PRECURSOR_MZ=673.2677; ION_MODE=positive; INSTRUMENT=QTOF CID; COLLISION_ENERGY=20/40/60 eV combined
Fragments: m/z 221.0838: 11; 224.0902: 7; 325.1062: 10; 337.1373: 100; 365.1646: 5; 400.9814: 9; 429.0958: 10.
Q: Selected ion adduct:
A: [2M+H]+
Q: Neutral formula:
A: C14H19F3N2O4
Q: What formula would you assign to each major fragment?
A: 337.1373 C14H20F3N2O4+; 224.0902 C9H13F3NO2+
Q: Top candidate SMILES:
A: CCOc1cc(C(=O)N2CC(C)(C)OC(C)(C(F)(F)F)C2)on1
